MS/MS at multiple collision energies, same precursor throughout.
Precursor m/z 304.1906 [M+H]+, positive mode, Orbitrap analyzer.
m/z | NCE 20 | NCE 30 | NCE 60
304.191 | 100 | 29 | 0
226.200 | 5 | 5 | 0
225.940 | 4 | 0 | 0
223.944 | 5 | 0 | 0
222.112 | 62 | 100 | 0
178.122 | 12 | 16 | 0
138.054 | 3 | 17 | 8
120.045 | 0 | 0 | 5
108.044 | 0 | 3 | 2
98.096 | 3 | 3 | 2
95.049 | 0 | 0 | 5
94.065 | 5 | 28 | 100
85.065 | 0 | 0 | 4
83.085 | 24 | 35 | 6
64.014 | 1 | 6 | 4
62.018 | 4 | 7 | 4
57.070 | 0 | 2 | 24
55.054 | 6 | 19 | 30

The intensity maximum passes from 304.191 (C18H26NO3+) at low energy to 94.065 (C6H8N+) at high energy.
Write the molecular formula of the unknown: C18H25NO3
Proposed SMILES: C1CCCC(OC(=O)c2ccc(NC(=O)CCCC)cc2)C1
